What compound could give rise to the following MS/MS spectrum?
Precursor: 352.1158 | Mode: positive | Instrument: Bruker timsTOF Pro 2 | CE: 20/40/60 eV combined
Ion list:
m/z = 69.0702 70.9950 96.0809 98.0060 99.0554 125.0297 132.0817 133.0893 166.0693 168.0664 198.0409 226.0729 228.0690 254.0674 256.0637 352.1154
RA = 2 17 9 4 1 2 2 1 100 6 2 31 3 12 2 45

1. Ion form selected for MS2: [M+H]+
2. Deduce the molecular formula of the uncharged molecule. C16H21N3O2S2
3. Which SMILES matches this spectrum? Cc1cc(NC(=O)C(C)SCc2csc(C3CCCC3)n2)no1
